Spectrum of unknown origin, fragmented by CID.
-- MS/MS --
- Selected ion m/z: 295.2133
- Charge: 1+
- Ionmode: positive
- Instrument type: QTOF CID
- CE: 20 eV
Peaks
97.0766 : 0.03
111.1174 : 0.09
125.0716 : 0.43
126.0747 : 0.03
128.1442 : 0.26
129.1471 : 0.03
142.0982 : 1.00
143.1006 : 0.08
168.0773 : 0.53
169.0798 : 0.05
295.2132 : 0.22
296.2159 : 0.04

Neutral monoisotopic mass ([M+H]+): 295.2133 - 1.0073 = 294.2060 Da
How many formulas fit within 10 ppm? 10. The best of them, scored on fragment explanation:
C8H26N10S -0.8 ppm, 35%
C15H26N4O2 +1.5 ppm, 91%
C10H27ClN8 +4.4 ppm, 34%
C8H23FN10O +6.8 ppm, 53%
C13H25F3N4 +9.8 ppm, 15%
Chosen: C15H26N4O2. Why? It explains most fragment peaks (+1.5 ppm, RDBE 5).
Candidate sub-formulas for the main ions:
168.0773 C7H10N3O2+, loss of C8H17N
142.0982 C6H12N3O+, loss of C9H15NO
128.1442 C8H18N+, loss of C7H9N3O2
125.0716 C6H9N2O+, loss of C9H18N2O
111.1174 C8H15+, loss of C7H12N4O2
Correct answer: CCC1(CNC(=O)NCCCc2nc(C)no2)CCCC1 with formula C15H26N4O2
